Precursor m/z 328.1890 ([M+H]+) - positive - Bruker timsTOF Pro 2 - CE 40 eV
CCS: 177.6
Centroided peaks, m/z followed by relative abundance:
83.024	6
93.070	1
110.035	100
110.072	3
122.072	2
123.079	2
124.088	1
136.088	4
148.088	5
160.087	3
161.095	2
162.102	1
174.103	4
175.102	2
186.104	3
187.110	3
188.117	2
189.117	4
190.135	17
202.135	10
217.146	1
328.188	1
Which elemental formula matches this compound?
C16H21N7O
Deduced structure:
Cn1ncc(C(=O)N2CC(c3nc(C4CC4)n[nH]3)C(C3CC3)C2)n1
